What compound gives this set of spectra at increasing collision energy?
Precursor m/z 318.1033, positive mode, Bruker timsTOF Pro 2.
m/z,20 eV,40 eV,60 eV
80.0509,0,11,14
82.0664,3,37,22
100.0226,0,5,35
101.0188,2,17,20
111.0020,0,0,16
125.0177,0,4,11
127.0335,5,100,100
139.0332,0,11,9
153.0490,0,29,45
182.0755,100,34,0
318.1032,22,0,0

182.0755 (C8H12N3S+) rules the low-energy spectrum, and 127.0335 (C5H7N2S+) rules the high-energy one.
1. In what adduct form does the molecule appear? [M+H]+
2. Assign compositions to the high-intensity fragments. 182.0755 C8H12N3S+; 153.0490 C7H9N2S+; 139.0332 C6H7N2S+; 127.0335 C5H7N2S+; 125.0177 C5H5N2S+; 111.0020 C4H3N2S+; 101.0188 C3H5N2S+; 82.0664 C5H8N+
3. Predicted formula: C14H15N5O2S
4. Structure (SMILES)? c1csc(N2CCN(Cc3nc(-c4ccoc4)no3)CC2)n1
5. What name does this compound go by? 1-{[3-(furan-3-yl)-1,2,4-oxadiazol-5-yl]methyl}-4-(1,3-thiazol-2-yl)piperazine
